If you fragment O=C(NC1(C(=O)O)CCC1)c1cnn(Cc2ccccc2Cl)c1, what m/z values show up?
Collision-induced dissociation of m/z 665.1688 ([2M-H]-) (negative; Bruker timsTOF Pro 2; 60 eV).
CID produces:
mz,intensity
125.016,6
149.070,2
164.027,5
191.038,52
224.082,6
260.060,100
286.040,8
288.092,30
304.050,22
